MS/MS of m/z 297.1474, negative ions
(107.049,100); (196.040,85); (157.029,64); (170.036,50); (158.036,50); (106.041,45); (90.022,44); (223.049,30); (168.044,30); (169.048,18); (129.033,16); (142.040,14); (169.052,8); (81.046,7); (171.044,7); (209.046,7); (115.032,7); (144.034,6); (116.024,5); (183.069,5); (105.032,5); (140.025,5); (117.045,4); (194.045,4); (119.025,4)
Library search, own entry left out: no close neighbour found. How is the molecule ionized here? [M-H]-. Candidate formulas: C13H27ClO5 (-0.1 ppm), C15H18N6O (+1.6 ppm), C13H28FO2PS (+5.1 ppm), C11H24ClFN4O2 (-8.4 ppm); 28 CHNOPSFCl formulas within 10 ppm. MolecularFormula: C15H18N6O. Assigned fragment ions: 223.049 C11H5N5O-, 170.036 C9H4N3O-, 158.036 C8H4N3O-, 106.041 C5H4N3-, 90.022 C5H2N2-. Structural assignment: CCN1CCN(C(=O)c2c[nH]c(C#N)c2)CC1c1ncc[nH]1. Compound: 4-[4-ethyl-3-(1H-imidazol-2-yl)piperazine-1-carbonyl]-1H-pyrrole-2-carbonitrile. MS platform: Bruker timsTOF Pro 2. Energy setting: 60 eV. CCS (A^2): 172.5.
